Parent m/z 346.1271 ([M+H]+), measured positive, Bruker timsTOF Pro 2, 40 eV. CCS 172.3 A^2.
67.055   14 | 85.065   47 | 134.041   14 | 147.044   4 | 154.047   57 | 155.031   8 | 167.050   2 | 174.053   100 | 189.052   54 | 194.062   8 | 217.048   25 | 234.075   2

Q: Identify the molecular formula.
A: C16H18F3NO4
Q: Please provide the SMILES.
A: COC(=O)C(NC(=O)C1CCOCC1)c1ccccc1C(F)(F)F
